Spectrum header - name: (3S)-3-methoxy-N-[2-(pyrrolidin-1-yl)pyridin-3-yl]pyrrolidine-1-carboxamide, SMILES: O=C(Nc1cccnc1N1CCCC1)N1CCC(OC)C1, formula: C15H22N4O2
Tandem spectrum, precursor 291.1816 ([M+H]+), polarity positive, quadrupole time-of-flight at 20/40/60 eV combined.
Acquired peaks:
high (>30%): 148.0516, 190.0984
mid (5-30%): 120.0568, 136.0517, 188.0828, 291.1821
low (<5%): 100.0404, 102.0925
